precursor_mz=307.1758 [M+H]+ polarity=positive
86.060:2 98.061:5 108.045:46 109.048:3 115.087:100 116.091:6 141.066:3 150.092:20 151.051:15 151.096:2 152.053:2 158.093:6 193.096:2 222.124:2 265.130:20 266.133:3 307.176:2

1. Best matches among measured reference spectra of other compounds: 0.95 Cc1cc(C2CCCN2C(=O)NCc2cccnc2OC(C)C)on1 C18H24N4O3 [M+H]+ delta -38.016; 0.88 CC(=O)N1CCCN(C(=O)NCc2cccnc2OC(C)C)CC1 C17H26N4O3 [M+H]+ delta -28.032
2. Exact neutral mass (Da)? 306.1692
3. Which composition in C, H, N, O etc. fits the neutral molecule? C15H22N4O3
4. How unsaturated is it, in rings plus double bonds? 7
5. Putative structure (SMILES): CC(C)Oc1ncccc1CNC(=O)N1CCC(C(N)=O)C1
6. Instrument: Bruker timsTOF Pro 2
7. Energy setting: 20 eV
8. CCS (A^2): 172.5
